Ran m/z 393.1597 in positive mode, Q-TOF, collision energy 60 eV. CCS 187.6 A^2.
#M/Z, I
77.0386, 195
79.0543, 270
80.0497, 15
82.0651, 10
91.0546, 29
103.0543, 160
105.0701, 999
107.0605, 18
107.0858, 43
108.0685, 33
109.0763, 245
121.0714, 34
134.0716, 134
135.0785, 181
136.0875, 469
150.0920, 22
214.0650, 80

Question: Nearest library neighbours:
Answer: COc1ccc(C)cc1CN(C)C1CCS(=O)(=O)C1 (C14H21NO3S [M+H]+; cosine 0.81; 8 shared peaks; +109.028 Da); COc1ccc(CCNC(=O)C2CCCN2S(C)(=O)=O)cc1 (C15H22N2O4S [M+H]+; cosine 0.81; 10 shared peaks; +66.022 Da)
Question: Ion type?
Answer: [M+H]+
Question: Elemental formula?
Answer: C18H24N4O4S
Question: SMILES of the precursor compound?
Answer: COc1ccc(C)cc1CNC(=O)C1c2cnn(C)c2CCN1S(C)(=O)=O
